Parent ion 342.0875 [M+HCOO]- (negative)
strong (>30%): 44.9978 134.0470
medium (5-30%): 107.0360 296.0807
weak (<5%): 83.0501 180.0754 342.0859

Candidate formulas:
C10H17ClFN3O4 (+0.5 ppm), C11H15N5O3S (-0.9 ppm), C11H12F5N3O (-2.5 ppm); 19 CHNOPSFCl formulas within 5 ppm
Molecular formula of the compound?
C11H15N5O3S
Annotate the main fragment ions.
134.0470 C5H4N5-
Loss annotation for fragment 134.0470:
C7H12O5S
Anything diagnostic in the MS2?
134.0470 = deprotonated adenine
Where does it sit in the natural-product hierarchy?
Carbohydrates; Nucleosides
Detected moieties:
alcohol; thioether; imidazole; pyrimidine
Write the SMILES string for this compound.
CSCC1OC(n2cnc3c(N)ncnc32)C(O)C1O
Name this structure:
2-(6-aminopurin-9-yl)-5-(methylsulfanylmethyl)oxolane-3,4-diol
Which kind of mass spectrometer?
Orbitrap ID-X
Which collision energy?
NCE 15/20/60 merged
